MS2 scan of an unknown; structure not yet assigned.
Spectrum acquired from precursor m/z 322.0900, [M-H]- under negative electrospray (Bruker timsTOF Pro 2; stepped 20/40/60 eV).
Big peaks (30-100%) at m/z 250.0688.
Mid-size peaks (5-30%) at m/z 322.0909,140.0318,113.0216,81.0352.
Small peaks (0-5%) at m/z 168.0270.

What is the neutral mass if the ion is [M-H]-? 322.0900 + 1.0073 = 323.0973 Da.
Entry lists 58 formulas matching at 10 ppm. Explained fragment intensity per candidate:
C16H15F2NO4 +1.1 ppm, 100%
C11H13N7O5 -1.7 ppm, 100%
C10H17N3O9 +2.5 ppm, 100%
C17H11F2N5 -3.0 ppm, 100%
C16H15F2NO4 or C11H13N7O5? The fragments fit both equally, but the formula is C16H15F2NO4 (+1.1 ppm, RDBE 9).
Product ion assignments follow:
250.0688 C13H10F2NO2-, loss of C3H4O2
168.0270 C8H4F2NO-, loss of C8H10O3
140.0318 C7H4F2N-, loss of C9H10O4
113.0216 C6H3F2-, loss of C10H11NO4
Fragment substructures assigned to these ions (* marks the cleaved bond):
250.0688 *N(Cc1ccc(F)c(F)c1)C(=O)c1coc(C)c1
168.0270 *C(=O)N(*)Cc1ccc(F)c(F)c1
140.0318 *N(*)Cc1ccc(F)c(F)c1
113.0216 *c1ccc(F)c(F)c1
The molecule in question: 3-{N-[(3,4-difluorophenyl)methyl]-1-(5-methylfuran-3-yl)formamido}propanoic acid (C16H15F2NO4), SMILES Cc1cc(C(=O)N(CCC(=O)O)Cc2ccc(F)c(F)c2)co1.
